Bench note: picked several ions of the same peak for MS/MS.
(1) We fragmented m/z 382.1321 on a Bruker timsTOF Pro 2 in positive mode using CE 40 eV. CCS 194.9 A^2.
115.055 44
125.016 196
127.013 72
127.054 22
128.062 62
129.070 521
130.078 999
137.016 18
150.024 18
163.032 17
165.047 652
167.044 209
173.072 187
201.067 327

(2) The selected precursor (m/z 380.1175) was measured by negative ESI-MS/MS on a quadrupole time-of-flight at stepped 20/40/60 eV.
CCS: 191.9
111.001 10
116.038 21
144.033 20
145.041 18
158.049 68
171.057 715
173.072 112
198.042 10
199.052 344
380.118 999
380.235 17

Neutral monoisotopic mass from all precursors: 381.1248 from 382.1321 as [M+H]+, 381.1248 from 380.1175 as [M-H]-.
Question: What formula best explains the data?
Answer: C21H20ClN3O2
Question: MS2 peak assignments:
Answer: from the [M+H]+ precursor, 201.067 C11H9N2O2+, 165.047 C10H10Cl+, 130.078 C10H10+, 129.070 C10H9+, 125.016 C7H6Cl+
Question: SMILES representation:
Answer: c1cc(Cl)ccc1C(NC(=O)CCc1nc2ccccc2c(=O)[nH]1)C1CC1
